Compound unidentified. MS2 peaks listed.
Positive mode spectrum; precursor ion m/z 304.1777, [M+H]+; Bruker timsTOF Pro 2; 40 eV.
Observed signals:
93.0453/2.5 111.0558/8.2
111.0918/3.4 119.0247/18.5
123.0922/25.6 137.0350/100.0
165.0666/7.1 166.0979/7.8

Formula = C15H21N5O2
Name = 1-(6-ethoxypyridin-3-yl)-3-[(3-ethyl-1-methyl-1H-pyrazol-4-yl)methyl]urea
Smiles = CCOc1ccc(NC(=O)NCc2cn(C)nc2CC)cn1
